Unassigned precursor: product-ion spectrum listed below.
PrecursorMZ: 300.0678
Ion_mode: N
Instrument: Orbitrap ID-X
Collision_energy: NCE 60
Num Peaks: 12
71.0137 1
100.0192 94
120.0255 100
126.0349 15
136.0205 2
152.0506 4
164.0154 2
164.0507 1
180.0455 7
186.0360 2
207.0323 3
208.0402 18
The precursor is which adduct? [M-H]-
Any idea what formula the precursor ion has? C16H11FNO4-
Top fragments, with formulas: 208.0402 C13H6NO2-; 180.0455 C12H6NO-; 120.0255 C7H3FN-; 100.0192 C7H2N-
Which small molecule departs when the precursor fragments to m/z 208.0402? C3H5FO2
Which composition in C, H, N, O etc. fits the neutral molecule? C16H12FNO4
Canonical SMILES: CC(Oc1ccc(Oc2ccc(C#N)cc2F)cc1)C(=O)O
Can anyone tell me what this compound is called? Cyhalofop
